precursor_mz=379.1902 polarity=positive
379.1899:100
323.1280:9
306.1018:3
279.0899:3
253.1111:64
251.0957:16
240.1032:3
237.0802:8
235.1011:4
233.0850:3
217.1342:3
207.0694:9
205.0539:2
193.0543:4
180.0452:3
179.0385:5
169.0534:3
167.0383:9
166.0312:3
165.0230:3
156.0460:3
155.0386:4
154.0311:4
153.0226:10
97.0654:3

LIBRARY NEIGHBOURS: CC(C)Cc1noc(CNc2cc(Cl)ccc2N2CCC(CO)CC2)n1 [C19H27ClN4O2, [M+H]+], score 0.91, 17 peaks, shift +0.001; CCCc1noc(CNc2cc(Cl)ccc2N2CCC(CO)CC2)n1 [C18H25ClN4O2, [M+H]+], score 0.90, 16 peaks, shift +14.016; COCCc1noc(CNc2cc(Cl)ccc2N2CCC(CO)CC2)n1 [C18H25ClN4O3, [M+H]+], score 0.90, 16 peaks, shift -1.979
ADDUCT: [M+H]+
CANDIDATE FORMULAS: C19H27ClN4O2 (+1.8 ppm), C9H25ClF2N10O2 (+2.8 ppm), C25H22N4 (-4.0 ppm), C13H28F2N2O8 (+4.1 ppm), C14H29F3N2O4S (+7.7 ppm); 78 CHNOPSFCl formulas within 10 ppm
FORMULA: C19H27ClN4O2
SMILES: CC(C)(C)c1noc(CNc2cc(Cl)ccc2N2CCC(CO)CC2)n1
INSTRUMENT: Bruker timsTOF Pro 2
COLLISION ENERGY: 20/40/60 eV combined
CCS: 191.6
